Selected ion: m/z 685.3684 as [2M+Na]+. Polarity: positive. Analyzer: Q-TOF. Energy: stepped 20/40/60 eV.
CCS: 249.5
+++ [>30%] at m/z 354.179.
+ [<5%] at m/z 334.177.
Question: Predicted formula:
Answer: C18H25N3O3
Question: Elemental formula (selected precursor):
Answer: C36H50N6NaO6+
Question: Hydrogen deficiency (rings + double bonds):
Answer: 8
Question: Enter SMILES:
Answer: CC1(O)CCCN(CC(=O)N2c3ccccc3NC(=O)C2(C)C)C1
